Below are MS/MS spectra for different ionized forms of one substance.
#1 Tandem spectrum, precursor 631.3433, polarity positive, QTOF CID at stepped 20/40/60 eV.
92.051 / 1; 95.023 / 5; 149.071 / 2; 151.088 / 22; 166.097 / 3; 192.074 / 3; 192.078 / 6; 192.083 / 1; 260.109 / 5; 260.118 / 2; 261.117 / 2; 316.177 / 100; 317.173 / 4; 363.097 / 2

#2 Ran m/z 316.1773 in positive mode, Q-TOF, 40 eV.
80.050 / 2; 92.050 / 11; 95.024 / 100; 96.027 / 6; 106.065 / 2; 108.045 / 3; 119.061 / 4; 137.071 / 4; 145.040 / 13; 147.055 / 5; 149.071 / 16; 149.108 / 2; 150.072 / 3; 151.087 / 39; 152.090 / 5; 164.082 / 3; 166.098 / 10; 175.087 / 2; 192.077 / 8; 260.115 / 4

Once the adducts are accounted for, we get 315.1680 from 631.3433 as [2M+H]+, 315.1700 from 316.1773 as [M+H]+.
FORMULA	C16H21N5O2
FRAGMENTS	from the [2M+H]+ precursor, 316.177 C16H22N5O2+, 192.078 C9H10N3O2+, 151.088 C8H11N2O+, 95.023 C4H3N2O+
SMILES	CC(C)Cn1cc(C(=O)N2CCc3c(ncn(C)c3=O)C2)cn1
